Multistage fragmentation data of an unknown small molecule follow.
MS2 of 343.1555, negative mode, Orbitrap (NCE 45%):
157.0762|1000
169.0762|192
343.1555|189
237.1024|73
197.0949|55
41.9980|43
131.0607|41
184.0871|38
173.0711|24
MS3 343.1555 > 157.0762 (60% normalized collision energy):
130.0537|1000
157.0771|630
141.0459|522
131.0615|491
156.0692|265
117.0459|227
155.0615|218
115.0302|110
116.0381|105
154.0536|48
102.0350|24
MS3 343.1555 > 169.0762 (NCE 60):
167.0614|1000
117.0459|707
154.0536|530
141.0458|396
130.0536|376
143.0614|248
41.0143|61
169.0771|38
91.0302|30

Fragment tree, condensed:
C21H19N4O- -(C11H10N2O)-> C10H9N2-
C21H19N4O- -(C10H10N2O)-> C11H9N2-
What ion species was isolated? [M-H]-
Determine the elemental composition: C21H20N4O
Structure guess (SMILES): Cn1cc(C(=O)N2CCCC2c2nc3ccccc3[nH]2)c2ccccc21
